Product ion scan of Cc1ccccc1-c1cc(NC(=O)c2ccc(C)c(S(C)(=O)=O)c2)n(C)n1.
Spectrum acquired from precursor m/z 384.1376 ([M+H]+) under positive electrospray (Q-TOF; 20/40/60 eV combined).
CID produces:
m/z 77.0395 <0.03> 89.0396 <0.02> 90.0474 <0.04> 91.0551 <0.06> 94.0422 <0.03> 118.0421 <0.06> 119.0498 <0.10> 121.0656 <0.03> 122.0369 <0.04> 169.0327 <0.02> 186.1034 <0.02> 188.1190 <0.02> 189.1036 <0.07> 197.0281 <0.82> 384.1396 <1.00>
